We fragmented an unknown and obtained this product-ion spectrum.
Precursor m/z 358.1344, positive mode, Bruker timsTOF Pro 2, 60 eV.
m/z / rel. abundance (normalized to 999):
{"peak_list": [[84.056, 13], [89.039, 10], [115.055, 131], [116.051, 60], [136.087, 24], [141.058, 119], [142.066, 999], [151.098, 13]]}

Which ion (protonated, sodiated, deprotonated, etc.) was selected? [M+H]+. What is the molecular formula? C17H19N5O2S. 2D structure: Cc1nc2n(n1)CCCC2NS(=O)(=O)Cc1cccc2cccnc12. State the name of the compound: N-{2-methyl-5H,6H,7H,8H-[1,2,4]triazolo[1,5-a]pyridin-8-yl}-1-(quinolin-8-yl)methanesulfonamide.
